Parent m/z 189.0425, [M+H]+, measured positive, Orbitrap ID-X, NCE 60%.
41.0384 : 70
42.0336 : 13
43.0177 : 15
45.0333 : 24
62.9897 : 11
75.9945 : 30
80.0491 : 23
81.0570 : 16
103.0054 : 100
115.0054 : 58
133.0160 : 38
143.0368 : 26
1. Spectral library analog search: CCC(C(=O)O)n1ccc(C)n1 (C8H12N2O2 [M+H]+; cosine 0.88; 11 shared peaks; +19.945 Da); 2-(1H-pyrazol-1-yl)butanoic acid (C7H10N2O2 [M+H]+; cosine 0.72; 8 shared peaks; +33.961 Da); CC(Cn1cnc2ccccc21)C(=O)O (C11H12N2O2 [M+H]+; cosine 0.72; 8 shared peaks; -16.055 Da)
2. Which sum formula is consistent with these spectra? C7H9ClN2O2
3. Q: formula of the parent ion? C7H10ClN2O2+
4. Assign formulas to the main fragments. 143.0368 C6H8ClN2+, 133.0160 C4H6ClN2O+, 115.0054 C4H4ClN2+, 103.0054 C3H4ClN2+, 45.0333 C2H5O+, 43.0177 C2H3O+, 41.0384 C3H5+
5. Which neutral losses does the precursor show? CH2O2 (formic acid (or H2O + CO)) to 143.0368
6. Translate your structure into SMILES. Clc1cnn(C(CC)C(=O)O)c1
7. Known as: 2-(4-chloro-1H-pyrazol-1-yl)butanoic acid
